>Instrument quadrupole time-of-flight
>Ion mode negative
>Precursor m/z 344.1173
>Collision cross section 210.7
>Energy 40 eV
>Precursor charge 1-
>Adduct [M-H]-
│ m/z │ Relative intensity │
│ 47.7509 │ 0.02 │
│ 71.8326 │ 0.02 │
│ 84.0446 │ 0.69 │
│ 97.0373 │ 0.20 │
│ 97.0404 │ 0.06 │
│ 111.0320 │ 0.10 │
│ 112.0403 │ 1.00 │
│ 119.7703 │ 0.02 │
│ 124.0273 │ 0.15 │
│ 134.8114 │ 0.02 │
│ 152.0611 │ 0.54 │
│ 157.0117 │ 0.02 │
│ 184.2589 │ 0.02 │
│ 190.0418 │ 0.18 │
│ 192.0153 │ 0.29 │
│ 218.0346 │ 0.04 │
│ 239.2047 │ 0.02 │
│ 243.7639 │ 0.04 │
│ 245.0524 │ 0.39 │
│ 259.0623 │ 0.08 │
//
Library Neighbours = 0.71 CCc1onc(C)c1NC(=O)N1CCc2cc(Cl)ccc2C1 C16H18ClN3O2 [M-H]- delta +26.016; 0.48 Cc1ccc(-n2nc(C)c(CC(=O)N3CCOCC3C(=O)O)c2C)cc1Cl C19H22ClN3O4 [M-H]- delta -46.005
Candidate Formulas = C18H20ClN3O2 (+0.5 ppm), C12H24FNO7S (-3.4 ppm), C13H20ClF4N3O (+4.3 ppm), C19H15N5O2 (+5.8 ppm); 64 CHNOPSFCl formulas within 10 ppm
Formula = C18H20ClN3O2
Fragments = 97.0404 C4H5N2O-; 84.0446 C4H6NO-
Rdbe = 10
Smiles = CCc1onc(C)c1NC(=O)N1CC=C(c2cccc(Cl)c2)CC1
